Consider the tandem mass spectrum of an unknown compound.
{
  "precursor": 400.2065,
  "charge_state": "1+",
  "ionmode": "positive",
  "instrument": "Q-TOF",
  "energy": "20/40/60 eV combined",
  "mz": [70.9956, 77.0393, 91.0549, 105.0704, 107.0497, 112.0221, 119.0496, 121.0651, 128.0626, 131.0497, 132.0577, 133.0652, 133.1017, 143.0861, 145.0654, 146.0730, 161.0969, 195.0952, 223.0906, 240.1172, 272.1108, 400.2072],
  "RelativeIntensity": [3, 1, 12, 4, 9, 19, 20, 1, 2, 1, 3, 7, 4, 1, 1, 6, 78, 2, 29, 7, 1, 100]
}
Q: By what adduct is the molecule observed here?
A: [M+H]+
Q: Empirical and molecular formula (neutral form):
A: C22H29N3O2S
Q: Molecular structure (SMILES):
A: Cc1nc(CN2CCC(C(=O)NC3CC(C)(C)Oc4ccccc43)CC2)cs1
